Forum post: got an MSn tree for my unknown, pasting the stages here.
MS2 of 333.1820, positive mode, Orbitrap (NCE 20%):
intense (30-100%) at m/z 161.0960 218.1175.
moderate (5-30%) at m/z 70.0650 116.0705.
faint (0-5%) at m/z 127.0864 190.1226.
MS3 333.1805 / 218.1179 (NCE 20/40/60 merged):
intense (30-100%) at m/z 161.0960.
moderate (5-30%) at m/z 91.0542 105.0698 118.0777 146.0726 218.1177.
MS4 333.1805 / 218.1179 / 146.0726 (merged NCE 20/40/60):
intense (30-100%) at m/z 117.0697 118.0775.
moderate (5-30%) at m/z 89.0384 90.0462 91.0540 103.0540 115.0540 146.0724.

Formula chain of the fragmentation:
C18H25N2O4+, minus C5H9NO2 gives C13H16NO2+, minus C3H6NO gives C10H10O+
1. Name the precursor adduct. [M+H]+
2. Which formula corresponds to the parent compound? C18H24N2O4
3. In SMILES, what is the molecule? CC(C)(C)c1ccc(C(=O)NCC(=O)NC(C(=O)O)C2CC2)cc1
